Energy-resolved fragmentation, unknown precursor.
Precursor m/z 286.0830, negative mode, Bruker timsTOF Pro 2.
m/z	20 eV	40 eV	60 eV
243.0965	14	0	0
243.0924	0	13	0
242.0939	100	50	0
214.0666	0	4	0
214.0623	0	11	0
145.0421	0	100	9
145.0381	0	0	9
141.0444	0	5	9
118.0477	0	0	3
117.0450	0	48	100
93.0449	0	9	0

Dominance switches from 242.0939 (C13H12N3O2-) to 117.0450 (C7H5N2-) across the collision energy range.
adduct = [M-H]-
fragments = 242.0939 C13H12N3O2-, 214.0623 C11H8N3O2-, 145.0421 C8H5N2O-, 117.0450 C7H5N2-
formula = C14H13N3O4
name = 1-{4-oxo-4H-pyrido[1,2-a]pyrimidine-3-carbonyl}pyrrolidine-2-carboxylic acid
smiles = n1cc(C(=O)N2CCCC2C(=O)O)c(=O)n2ccccc12
